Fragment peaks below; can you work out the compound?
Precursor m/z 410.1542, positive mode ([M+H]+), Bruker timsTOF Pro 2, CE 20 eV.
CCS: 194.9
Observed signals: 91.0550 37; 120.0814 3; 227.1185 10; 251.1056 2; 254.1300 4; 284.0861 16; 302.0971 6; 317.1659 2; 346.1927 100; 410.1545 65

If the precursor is [M+H]+, then M = 410.1542 - 1.0073 = 409.1469 Da.
With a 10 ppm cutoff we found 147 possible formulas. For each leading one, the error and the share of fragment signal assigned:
C19H24FN3O4S -0.6 ppm, 100%
C20H28NO4PS -1.8 ppm, 100%
C22H23N3O3S +2.2 ppm, 100%
C12H24FN9O2S2 -2.2 ppm, 100%
Rather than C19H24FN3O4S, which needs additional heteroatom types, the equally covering C22H23N3O3S is selected (+2.2 ppm, RDBE 13).
With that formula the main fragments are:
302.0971 C15H16N3O2S+, loss of C7H8O
284.0861 C15H14N3OS+, loss of C7H10O2
254.1300 C15H16N3O+, loss of C7H8O2S
227.1185 C14H15N2O+, loss of C8H9NO2S
91.0550 C7H7+, loss of C15H17N3O3S; benzyl/tropylium
Likely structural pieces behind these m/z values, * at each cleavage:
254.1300 *N1CCC2(CC1)CC2c1nnc(-c2ccccc2)o1
91.0550 *Cc1ccccc1
Which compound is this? 1-(5-phenyl-1,3,4-oxadiazol-2-yl)-6-phenylmethanesulfonyl-6-azaspiro[2.5]octane, C22H23N3O3S, SMILES O=S(=O)(Cc1ccccc1)N1CCC2(CC1)CC2c1nnc(-c2ccccc2)o1.
